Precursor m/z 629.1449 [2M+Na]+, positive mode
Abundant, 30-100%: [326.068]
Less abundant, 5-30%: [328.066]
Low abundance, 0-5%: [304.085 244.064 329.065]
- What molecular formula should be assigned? C12H17NO6S
- Which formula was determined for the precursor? C24H34N2NaO12S2+
- Note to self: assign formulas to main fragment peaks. 326.068 C12H17NNaO6S+
- Functional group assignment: carboxylic acid; methoxy; sulfonamide; benzene ring
- Candidate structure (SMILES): COc1cccc(OC)c1S(=O)(=O)N(C)CCC(=O)O
- Instrument: Bruker timsTOF Pro 2
- Collision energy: 40 eV
- Collision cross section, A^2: 230.8
